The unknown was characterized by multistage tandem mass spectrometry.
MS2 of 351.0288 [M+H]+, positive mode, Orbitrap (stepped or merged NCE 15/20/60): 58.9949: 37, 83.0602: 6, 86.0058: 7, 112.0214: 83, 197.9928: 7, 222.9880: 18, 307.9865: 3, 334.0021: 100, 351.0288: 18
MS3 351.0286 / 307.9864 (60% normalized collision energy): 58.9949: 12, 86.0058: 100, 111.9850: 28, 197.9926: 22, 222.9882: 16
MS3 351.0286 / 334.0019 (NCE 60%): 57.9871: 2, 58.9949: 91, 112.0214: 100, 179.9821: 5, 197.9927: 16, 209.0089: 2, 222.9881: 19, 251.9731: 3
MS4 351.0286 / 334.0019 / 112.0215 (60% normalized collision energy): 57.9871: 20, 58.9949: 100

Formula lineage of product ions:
C12H11ClF3N4OS+, minus C2H5N gives C10H6ClF3N3OS+
C12H11ClF3N4OS+, minus H3N gives C12H8ClF3N3OS+, minus C7H2ClF3N2O gives C5H6NS+
Question: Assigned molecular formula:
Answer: C12H10ClF3N4OS
Question: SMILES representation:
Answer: CC(N)c1ncc(C(=O)Nc2cc(C(F)(F)F)c(Cl)cn2)s1
